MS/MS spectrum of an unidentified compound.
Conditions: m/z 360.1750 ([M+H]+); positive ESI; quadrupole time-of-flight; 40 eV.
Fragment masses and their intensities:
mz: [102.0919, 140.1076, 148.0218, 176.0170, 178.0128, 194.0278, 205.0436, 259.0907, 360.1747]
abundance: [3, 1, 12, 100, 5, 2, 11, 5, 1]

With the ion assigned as [M+H]+, the free molecule has mass 360.1750 - 1.0073 = 359.1677.
10 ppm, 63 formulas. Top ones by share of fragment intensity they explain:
C13H24F3N3O5 +2.6 ppm, 96%
C19H25N3O2S +2.7 ppm, 96%
C11H21N9O5 +3.2 ppm, 96%
C16H23F2N3O4 +5.7 ppm, 96%
Explained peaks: C19H25N3O2S ties C11H21N9O5. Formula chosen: C19H25N3O2S (+2.7 ppm, RDBE 9).
Assign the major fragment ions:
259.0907 C14H15N2OS+, loss of C5H11NO
205.0436 C10H9N2OS+, loss of C9H17NO
176.0170 C9H6NOS+, loss of C10H20N2O
148.0218 C8H6NS+, loss of C11H20N2O2
Here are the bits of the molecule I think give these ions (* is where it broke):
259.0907 *C1CCN(C(=O)c2nsc3ccc(C)cc23)CC1
176.0170 *C(=O)c1nsc2ccc(C)cc12
148.0218 *c1nsc2ccc(C)cc12
Answer: C19H25N3O2S, Cc1ccc2snc(C(=O)N3CCC(N4CCCOCC4)CC3)c2c1
